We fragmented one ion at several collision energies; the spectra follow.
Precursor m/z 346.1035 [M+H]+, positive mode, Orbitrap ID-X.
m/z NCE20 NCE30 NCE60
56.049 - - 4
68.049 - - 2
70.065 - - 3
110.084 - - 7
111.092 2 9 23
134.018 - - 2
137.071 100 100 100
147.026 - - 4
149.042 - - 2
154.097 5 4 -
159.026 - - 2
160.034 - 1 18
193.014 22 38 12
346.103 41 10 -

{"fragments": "193.014 C10H9S2+, 137.071 C7H9N2O+, 111.092 C6H11N2+", "formula": "C17H19N3OS2", "smiles": "Cc1nn(C)c(C)c1C(=O)NCCc1ccc(-c2cccs2)s1"}
